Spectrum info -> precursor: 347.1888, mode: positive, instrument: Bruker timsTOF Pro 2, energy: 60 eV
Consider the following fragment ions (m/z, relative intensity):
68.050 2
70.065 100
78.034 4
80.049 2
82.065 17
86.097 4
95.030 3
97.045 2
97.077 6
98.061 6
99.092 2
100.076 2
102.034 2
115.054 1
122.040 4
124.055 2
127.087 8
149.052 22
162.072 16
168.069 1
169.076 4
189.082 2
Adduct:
[M+H]+
What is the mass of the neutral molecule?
346.1805
Formulas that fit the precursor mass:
C20H27ClN2O (+1.0 ppm), C10H25ClF2N8O (+2.1 ppm), C18H23FN4O2 (+2.9 ppm), C18H26N4OS (-3.5 ppm), C16H31N2O2PS (-8.3 ppm); 42 CHNOPSFCl formulas within 10 ppm
Predicted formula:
C18H23FN4O2
Top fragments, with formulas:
149.052 C8H6FN2+; 127.087 C6H11N2O+; 97.077 C5H9N2+; 82.065 C5H8N+; 70.065 C4H8N+
Which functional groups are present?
amide, tertiary amine, benzene ring, pyrrolidine, aryl fluoride
What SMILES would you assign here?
CC(C)(C)NC(=O)C1CCCN1Cc1nc(-c2ccccc2F)no1
